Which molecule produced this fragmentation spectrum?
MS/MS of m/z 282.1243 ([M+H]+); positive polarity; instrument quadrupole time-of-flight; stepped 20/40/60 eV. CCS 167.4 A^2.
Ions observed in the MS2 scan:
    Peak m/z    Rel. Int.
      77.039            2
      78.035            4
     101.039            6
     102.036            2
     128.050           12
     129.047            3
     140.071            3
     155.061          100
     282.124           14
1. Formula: C16H15N3O2
2. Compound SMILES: CC1(C)CC(=O)N(Cc2cn3ccccc3c2C#N)C1=O
3. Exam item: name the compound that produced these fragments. 2-[(3,3-dimethyl-2,5-dioxopyrrolidin-1-yl)methyl]indolizine-1-carbonitrile
